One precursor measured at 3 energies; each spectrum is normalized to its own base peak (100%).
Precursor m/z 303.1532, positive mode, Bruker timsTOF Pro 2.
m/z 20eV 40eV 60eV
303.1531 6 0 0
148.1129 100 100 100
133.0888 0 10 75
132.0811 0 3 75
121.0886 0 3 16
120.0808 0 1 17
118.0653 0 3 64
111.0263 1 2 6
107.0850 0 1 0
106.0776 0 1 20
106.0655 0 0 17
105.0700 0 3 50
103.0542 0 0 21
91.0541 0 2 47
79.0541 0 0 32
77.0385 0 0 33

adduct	[M+H]+
formula	C17H22N2OS
smiles	Cc1cc(C)cc(NC(C)C(=O)NCCc2cccs2)c1
